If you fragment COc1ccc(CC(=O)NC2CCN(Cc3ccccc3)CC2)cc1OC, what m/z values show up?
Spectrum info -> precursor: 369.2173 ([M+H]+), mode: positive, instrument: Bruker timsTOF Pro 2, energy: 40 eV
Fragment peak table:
strong (>30%): 91.055 [C7H7+] 174.128 [C12H16N+]
medium (5-30%): 84.081 [C5H10N+] 151.076 [C9H11O2+] 241.122
weak (<5%): 82.066 [C5H8N+] 105.071 [C8H9+] 209.097 262.144 [C15H20NO3+] 369.217 [C22H29N2O3+]
CCS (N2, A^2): 195.8
